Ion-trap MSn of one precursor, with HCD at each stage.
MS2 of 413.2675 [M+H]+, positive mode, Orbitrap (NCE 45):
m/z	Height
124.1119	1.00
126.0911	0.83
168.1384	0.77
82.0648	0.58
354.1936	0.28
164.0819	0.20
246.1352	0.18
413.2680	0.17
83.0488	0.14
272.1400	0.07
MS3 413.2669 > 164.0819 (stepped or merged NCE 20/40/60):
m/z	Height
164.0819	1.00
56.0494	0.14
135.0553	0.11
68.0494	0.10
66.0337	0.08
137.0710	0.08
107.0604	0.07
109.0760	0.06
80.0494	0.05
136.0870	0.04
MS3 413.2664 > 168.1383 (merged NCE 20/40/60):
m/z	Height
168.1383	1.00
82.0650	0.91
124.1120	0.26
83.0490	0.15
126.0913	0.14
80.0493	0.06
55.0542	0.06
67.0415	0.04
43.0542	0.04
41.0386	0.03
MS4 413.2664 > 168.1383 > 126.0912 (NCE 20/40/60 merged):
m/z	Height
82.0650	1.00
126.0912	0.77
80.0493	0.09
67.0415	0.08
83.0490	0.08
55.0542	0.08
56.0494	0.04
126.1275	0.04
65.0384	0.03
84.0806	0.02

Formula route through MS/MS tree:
C22H33N6O2+ -(C14H23N3O)-> C8H10N3O+
C22H33N6O2+ -(C12H15N5O)-> C10H18NO+ -(C3H6)-> C7H12NO+
1. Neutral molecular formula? C22H32N6O2
2. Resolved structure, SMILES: C1CC1c1noc(-c2nn(C)c3c2CN(C(=O)CC2CCN(C(C)C)CC2)CC3)n1
